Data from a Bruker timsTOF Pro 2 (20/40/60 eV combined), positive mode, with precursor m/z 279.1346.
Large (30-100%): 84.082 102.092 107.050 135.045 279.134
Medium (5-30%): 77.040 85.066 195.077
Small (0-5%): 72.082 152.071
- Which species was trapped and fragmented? [M+H]+
- Which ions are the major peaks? 135.045 C8H7O2+, 107.050 C7H7O+, 102.092 C5H12NO+, 85.066 C5H9O+, 84.082 C5H10N+
- Are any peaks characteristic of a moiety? 77.040 = phenyl
- Formula: C14H18N2O4
- Anyone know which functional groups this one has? carboxylic acid, urea, benzene ring
- Compound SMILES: CC1OCCC1NC(=O)NCc1ccc(C(=O)O)cc1
